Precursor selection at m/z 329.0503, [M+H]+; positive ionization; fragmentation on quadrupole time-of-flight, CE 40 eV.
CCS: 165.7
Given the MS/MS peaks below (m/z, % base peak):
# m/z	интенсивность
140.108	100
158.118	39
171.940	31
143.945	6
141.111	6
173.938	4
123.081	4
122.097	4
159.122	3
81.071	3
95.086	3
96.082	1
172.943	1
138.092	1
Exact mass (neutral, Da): 328.0423
Give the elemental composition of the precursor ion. C13H18BrN2O3+
Annotate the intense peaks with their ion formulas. 171.940 C5H3BrNO+, 158.118 C8H16NO2+, 143.945 C4H3BrN+, 140.108 C8H14NO+, 123.081 C8H11O+, 122.097 C8H12N+
Give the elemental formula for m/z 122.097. C8H12N+
Q: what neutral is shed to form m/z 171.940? C8H15NO2
Give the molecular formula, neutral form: C13H17BrN2O3
Anyone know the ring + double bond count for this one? 6
Present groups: carboxylic acid, amide, piperidine, aryl bromide
SMILES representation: O=C(O)CCC1CCCCN1C(=O)c1cc(Br)c[nH]1
